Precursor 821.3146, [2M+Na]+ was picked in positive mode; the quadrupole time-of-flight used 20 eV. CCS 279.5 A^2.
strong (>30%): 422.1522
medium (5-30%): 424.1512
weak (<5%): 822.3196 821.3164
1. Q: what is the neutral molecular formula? C21H25N3O3S
